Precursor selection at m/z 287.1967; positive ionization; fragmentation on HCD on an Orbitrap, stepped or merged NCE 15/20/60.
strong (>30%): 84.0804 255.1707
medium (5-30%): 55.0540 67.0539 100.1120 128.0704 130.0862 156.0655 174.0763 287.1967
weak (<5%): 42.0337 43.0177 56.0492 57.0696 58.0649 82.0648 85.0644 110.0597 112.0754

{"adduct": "[M+H]+", "formula": "C14H26N2O4", "smiles": "CCC(CC)(CNC(=O)N1CCC(C)(C(=O)O)C1)OC"}
